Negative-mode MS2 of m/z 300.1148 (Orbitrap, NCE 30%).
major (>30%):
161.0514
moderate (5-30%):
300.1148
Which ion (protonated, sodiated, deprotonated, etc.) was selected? [M-H]-. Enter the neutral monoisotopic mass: 301.1227. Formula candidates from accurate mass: C16H16FN3O2 (-1.9 ppm), C17H20NO2P (-3.6 ppm), C9H21F2N5S2 (+4.8 ppm); 19 CHNOPSFCl formulas within 5 ppm. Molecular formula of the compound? C16H16FN3O2. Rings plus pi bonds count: 10. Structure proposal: n1cc(NC(=O)C(C)C2CCC(=O)N2)cc2cccc(F)c12.
